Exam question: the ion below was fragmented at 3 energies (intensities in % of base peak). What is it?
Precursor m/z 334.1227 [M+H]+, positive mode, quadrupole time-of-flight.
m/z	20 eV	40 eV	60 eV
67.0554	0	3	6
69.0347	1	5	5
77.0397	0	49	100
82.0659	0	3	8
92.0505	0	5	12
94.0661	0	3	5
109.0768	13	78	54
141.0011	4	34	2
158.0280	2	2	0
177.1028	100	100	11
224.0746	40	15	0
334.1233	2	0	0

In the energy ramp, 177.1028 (C10H13N2O+) starts as the base peak and 77.0397 (C6H5+) ends as it.
Based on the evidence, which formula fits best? C16H19N3O3S
Translate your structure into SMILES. O=S(=O)(NC1(c2noc(C3CC3)n2)CCCC1)c1ccccc1
What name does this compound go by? N-[1-(5-cyclopropyl-1,2,4-oxadiazol-3-yl)cyclopentyl]benzenesulfonamide
